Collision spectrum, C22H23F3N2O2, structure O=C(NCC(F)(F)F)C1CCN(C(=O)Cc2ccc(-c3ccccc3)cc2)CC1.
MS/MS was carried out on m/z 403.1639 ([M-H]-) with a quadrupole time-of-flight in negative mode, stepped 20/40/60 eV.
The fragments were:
big peaks: 209.091, 403.164
mid-size peaks: 121.078, 149.073, 167.087, 189.085, 193.066
small peaks: 169.078
CCS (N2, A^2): 205.1
